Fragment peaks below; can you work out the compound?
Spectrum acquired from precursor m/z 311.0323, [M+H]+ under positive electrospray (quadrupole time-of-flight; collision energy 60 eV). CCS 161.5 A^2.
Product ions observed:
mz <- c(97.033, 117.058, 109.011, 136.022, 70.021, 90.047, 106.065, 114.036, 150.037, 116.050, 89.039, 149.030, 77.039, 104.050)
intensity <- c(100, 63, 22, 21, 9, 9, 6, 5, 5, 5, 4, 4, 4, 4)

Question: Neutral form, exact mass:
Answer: 310.0246
Question: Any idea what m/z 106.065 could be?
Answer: C7H8N+
Question: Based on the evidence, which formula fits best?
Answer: C13H11FN2O2S2
Question: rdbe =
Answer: 9
Question: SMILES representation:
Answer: O=S(=O)(c1cncc(F)c1)N1CCSc2ccccc21
